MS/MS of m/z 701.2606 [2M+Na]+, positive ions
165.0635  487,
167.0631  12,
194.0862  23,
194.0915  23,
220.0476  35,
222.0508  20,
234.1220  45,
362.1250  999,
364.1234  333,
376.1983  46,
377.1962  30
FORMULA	C16H22ClN3O3
SMILES	CC(NC(=O)N1CCC(Oc2ccccc2Cl)C1)C(=O)N(C)C
INSTRUMENT	Bruker timsTOF Pro 2
COLLISION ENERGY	60 eV
CCS	252.0
